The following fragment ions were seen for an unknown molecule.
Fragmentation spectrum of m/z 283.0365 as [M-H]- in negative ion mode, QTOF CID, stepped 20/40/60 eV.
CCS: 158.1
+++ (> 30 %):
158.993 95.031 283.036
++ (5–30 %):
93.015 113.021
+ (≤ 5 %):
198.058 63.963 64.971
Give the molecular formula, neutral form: C12H10F2N2O2S. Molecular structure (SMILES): O=S(=O)(NCc1ccccn1)c1ccc(F)cc1F.
